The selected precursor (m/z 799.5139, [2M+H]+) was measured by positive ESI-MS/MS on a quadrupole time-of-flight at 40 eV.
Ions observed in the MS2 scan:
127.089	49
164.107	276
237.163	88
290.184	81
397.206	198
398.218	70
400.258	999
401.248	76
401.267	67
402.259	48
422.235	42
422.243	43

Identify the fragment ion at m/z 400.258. C23H34N3O3+
Molecular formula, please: C23H33N3O3
Proposed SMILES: O=C(C1CCCCC1)N1CCC(NC(=O)N(Cc2cccc(O)c2)C2CC2)CC1
